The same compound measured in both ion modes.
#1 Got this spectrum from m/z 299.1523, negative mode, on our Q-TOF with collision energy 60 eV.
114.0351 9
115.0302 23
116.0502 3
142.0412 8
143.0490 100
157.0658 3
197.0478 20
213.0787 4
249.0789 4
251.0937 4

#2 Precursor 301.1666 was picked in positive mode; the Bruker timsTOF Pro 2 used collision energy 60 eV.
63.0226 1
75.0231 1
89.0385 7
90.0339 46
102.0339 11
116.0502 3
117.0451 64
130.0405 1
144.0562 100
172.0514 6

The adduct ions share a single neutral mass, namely 300.1596 from 299.1523 as [M-H]-; 300.1593 from 301.1666 as [M+H]+.
Question: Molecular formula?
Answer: C16H20N4O2
Question: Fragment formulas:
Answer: from the [M+H]+ precursor, 172.0514 C9H6N3O+, 144.0562 C8H6N3+, 102.0339 C7H4N+, 90.0339 C6H4N+, 89.0385 C7H5+
Question: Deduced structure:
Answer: COC1CN(C(=O)c2cccc(-c3ncn[nH]3)c2)CCC1C
